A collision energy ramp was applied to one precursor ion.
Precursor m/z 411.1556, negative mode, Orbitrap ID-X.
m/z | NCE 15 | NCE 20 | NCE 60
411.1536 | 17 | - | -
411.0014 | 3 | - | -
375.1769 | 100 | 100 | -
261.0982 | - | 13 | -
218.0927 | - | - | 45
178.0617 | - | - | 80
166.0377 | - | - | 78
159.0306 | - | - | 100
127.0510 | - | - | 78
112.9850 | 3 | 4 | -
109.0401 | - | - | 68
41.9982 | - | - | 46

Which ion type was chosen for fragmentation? [M+Cl]-. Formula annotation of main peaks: 375.1769 C17H23N6O4-, 261.0982 C12H13N4O3-, 218.0927 C11H12N3O2-, 178.0617 C8H8N3O2-, 127.0510 C5H7N2O2-, 109.0401 C5H5N2O-, 41.9982 CNO-. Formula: C17H24N6O4. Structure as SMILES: Cn1cncc1CC(NC(=O)C1CCC(=O)N1)C(=O)N1CCCC1C(N)=O.
